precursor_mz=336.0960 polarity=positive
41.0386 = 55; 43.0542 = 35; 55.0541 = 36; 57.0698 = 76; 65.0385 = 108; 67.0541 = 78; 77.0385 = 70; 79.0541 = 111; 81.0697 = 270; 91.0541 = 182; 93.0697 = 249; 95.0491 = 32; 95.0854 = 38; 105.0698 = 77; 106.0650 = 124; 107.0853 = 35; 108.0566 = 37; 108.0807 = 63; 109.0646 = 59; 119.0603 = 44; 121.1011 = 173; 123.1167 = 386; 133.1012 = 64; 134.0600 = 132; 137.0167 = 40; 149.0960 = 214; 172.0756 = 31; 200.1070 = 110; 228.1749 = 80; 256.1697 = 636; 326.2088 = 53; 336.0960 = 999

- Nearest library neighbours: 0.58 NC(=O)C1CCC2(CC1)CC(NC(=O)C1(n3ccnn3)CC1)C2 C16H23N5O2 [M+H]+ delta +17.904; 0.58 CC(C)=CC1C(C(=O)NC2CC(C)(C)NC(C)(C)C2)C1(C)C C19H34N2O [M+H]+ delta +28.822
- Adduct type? [M+H]+
- Give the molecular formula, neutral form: C17H22BrNO
- Which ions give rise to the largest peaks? 256.1697 C17H22NO+; 149.0960 C10H13O+; 123.1167 C9H15+; 93.0697 C7H9+; 81.0697 C6H9+
- Can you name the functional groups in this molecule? amide, benzene ring
- Please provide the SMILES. Cc1cccc(NC(=O)C23CCC(C)(C2Br)C3(C)C)c1
- Which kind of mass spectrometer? Orbitrap ID-X, MSn scans merged into one pseudo-MS2
- CE: stepped or merged NCE 20/30/40/60
